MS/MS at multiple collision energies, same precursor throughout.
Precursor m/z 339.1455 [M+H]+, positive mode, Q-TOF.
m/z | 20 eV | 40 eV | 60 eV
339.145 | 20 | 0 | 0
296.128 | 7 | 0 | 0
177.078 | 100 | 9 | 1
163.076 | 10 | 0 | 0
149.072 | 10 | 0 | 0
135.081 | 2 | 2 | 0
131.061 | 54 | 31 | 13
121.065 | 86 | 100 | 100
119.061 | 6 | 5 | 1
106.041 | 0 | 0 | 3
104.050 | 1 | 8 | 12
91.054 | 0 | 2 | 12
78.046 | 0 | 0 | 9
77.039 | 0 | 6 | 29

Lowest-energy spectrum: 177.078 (C8H9N4O+) on top. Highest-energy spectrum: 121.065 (C8H9O+) on top.
- Top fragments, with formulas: 177.078 C8H9N4O+, 163.076 C10H11O2+, 121.065 C8H9O+, 91.054 C7H7+, 77.039 C6H5+
- Molecular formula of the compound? C18H18N4O3
- In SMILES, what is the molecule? COc1ccc(CCC(=O)OCc2nnnn2-c2ccccc2)cc1
- Structure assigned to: (1-phenyl-1H-1,2,3,4-tetrazol-5-yl)methyl 3-(4-methoxyphenyl)propanoate
